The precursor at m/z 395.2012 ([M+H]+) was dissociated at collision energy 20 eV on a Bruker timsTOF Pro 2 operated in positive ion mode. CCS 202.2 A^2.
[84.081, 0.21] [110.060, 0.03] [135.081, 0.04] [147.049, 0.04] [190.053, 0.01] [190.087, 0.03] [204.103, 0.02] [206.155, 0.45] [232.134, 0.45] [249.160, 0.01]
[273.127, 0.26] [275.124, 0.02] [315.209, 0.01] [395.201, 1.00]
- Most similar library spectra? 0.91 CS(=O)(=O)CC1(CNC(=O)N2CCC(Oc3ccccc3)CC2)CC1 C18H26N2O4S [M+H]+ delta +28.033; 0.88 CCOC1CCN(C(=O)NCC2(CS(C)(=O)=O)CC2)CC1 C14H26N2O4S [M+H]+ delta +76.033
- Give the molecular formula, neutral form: C20H30N2O4S
- MS2 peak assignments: 232.134 C14H18NO2+, 206.155 C13H20NO+, 84.081 C5H10N+
- Characteristic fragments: 84.081 = tetrahydropyridinium (piperidine type)
- Which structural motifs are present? sulfone; urea; benzene ring; piperidine
- Compound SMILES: C(=O)(NCC1(CS(C)(=O)=O)CC1)N1CCC(Oc2ccc(C)c(C)c2)CC1
- Identify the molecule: 4-(3,4-dimethylphenoxy)-N-{[1-(methanesulfonylmethyl)cyclopropyl]methyl}piperidine-1-carboxamide
